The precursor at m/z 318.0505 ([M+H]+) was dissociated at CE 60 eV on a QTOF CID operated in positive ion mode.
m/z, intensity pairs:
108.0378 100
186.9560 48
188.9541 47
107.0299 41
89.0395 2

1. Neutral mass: 317.0427
2. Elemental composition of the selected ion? C13H18BrFNO2+
3. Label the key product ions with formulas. 186.9560 C7H5BrF+; 108.0378 C7H5F+; 107.0299 C7H4F+
4. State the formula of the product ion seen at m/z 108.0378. C7H5F+
5. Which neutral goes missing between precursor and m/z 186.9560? C6H13NO2
6. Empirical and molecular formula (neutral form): C13H17BrFNO2
7. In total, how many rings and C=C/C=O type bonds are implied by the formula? 5
8. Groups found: amide; alcohol; benzene ring; aryl fluoride; aryl bromide
9. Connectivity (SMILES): CC(C)C(O)CC(=O)NCc1cc(F)ccc1Br
